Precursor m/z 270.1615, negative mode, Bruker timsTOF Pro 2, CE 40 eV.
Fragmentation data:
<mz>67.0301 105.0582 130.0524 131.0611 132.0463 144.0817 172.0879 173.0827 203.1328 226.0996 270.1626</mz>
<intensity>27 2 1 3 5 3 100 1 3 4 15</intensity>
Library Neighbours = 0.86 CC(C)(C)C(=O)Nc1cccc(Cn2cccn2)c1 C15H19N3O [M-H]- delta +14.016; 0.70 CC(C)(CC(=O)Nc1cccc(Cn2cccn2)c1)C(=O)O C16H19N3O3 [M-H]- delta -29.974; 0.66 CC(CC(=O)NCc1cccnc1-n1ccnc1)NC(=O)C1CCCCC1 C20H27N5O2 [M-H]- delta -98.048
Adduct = [M-H]-
Neutral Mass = 271.1685
Candidate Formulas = C8H23ClFN7 (+0.1 ppm), C16H21N3O (+1.2 ppm), C14H26NO2P (-4.9 ppm); 8 CHNOPSFCl formulas within 10 ppm
Formula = C16H21N3O
Fragments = 226.0996 C13H12N3O-, 172.0879 C10H10N3-, 132.0463 C8H6NO-, 67.0301 C3H3N2-
Smiles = CCC(CC)C(=O)Nc1cccc(Cn2cccn2)c1
